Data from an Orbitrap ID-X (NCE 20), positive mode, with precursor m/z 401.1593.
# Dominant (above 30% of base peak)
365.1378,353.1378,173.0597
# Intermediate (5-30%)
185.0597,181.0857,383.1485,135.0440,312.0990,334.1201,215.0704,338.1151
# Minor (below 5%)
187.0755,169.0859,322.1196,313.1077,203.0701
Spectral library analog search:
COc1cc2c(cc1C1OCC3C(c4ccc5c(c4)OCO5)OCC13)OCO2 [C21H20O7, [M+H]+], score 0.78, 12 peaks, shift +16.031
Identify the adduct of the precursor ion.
[M+H-H2O]+
Possible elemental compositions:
C22H26O8 (-0.4 ppm), C11H22F4N10OS (-2.2 ppm), C23H27FO4S (+2.8 ppm); 83 CHNOPSFCl formulas within 5 ppm
State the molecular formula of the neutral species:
C22H26O8
Top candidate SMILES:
COc1cc(C2c3cc4c(cc3C(O)C(CO)C2CO)OCO4)cc(OC)c1OC
Putative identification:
Picropodophyllol
